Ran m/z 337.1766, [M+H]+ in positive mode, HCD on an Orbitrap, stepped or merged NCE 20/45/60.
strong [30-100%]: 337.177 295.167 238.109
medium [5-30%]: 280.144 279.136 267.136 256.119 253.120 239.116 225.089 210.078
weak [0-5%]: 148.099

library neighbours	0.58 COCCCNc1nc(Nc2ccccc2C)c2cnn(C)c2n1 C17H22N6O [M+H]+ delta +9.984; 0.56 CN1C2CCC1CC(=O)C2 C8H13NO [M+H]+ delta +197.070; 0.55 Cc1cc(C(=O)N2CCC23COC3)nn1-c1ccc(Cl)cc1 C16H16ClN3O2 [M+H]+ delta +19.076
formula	C18H20N6O
smiles	CCn1cnc2c(Nc3ccc(N(C(C)=O)C4CC4)cc3)ncnc21
